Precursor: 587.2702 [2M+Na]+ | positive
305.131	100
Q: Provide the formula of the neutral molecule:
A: C14H22N2O2S
Q: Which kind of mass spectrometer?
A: Bruker timsTOF Pro 2
Q: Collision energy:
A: 40 eV
Q: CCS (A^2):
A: 246.9
